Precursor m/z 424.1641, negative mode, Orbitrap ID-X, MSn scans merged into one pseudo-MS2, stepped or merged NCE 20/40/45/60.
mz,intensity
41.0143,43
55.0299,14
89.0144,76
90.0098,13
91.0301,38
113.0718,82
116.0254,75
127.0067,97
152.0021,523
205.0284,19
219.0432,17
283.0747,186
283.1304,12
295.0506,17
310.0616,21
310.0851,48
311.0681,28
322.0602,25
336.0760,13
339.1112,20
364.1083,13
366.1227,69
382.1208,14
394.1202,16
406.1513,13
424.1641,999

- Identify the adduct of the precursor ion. [M-H]-
- Deduce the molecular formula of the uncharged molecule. C21H24ClN7O
- Report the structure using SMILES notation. CC(C)(O)CNc1ncc(-c2ccnc(Nc3ccnc(Cl)c3)n2)c(CC2CC2)n1
- Which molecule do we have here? Vps34-IN-1
